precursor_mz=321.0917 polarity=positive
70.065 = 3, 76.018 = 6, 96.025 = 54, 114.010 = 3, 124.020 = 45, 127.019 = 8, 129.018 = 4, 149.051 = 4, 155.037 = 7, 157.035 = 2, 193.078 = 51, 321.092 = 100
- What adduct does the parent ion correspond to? [M+H]+
- Possible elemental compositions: C13H21O5PS (-1.0 ppm), C15H14ClFN4O (+1.3 ppm), C9H16ClF3N4O3 (-5.9 ppm), C11H20Cl2F2N2O2 (-8.0 ppm); 81 CHNOPSFCl formulas within 10 ppm
- Give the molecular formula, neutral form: C15H14ClFN4O
- Identify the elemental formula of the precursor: C15H15ClFN4O+
- Anyone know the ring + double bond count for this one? 10
- Translate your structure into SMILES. O=C(c1cncc(F)c1)N1CCN(c2ccncc2Cl)CC1
- MS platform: Bruker timsTOF Pro 2
- Which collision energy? 20/40/60 eV combined
- Collision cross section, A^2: 175.7
